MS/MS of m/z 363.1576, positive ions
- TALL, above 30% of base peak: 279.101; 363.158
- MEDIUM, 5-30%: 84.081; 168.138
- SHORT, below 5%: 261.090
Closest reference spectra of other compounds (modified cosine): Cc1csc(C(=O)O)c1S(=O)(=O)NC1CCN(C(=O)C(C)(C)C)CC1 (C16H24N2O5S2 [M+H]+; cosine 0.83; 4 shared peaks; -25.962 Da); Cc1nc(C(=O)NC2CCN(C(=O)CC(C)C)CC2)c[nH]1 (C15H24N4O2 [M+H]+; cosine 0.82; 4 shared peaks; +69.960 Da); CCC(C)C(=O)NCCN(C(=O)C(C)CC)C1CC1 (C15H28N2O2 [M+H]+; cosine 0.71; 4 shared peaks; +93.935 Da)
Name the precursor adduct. [M+H]+
Molecular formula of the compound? C18H23ClN4O2
What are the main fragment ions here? 279.101 C13H16ClN4O+, 168.138 C10H18NO+, 84.081 C5H10N+
Annotated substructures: amide, pyridine, piperidine, pyrazole, aryl chloride
Which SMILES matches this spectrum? c1(Cl)ccn2nc(C(=O)NC3CCN(C(=O)CC(C)C)CC3)cc2c1
MS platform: Orbitrap ID-X
CE: NCE 15%
